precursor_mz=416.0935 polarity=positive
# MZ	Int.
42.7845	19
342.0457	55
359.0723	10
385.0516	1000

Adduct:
[M+H]+
Formulas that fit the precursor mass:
C21H15F2NO6 (-1.3 ppm), C19H18ClN5O2S (-1.8 ppm), C14H20F3N3O4S2 (+3.6 ppm), C10H16F6N5O4P (+4.4 ppm); 109 CHNOPSFCl formulas within 5 ppm
Give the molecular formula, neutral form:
C19H18ClN5O2S
Parent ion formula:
C19H19ClN5O2S+
Identify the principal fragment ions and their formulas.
385.0516 C18H14ClN4O2S+, 342.0457 C17H13ClN3OS+
Number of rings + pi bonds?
13
Name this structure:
N-({[5-benzyl-4-(4-chlorophenyl)-4H-1,2,4-triazol-3-yl]sulfanyl}acetyl)-N'-methylurea
2D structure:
CNC(=O)NC(=O)CSc1nnc(Cc2ccccc2)n1-c1ccc(Cl)cc1
Instrument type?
Orbitrap ID-X
CE:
NCE 20
